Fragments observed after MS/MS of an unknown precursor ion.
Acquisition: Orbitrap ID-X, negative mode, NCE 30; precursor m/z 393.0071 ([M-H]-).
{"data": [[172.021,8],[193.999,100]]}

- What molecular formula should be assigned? C15H8ClF5N2O3
- What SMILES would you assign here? O=C(Nc1ccc2c(c1)OC(F)(F)O2)Nc1ccc(Cl)c(C(F)(F)F)c1
